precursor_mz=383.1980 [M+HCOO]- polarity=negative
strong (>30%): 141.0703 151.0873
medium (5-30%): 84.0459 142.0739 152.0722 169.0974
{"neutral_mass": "338.1994", "formula": "C21H26N2O2", "fragments": "169.0974 C8H13N2O2-, 152.0722 C8H10NO2-, 151.0873 C8H11N2O-, 141.0703 C11H9-, 84.0459 C4H6NO-", "smiles": "CC(Cc1ccc2ccccc2c1)NC(=O)CCCNC(=O)C1CC1", "instrument": "Bruker timsTOF Pro 2", "collision_energy": "40 eV", "ccs": "195.3"}
